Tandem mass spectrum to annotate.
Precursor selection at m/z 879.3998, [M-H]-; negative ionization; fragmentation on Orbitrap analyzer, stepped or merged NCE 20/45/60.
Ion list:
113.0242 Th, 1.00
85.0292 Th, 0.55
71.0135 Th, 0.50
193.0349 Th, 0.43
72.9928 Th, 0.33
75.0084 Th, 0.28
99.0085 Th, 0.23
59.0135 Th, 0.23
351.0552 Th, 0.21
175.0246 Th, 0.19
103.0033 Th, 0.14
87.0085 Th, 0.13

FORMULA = C44H64O18
SMILES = CC(=O)OC1CC(C)(C(=O)O)CC2C3=CC(=O)C4C5(C)CCC(OC6OC(C(=O)O)C(O)C(O)C6OC6OC(C(=O)O)C(O)C(O)C6O)C(C)(C)C5CCC4(C)C3(C)CCC12C
NAME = 22-Acetoxyglycyrrhizin
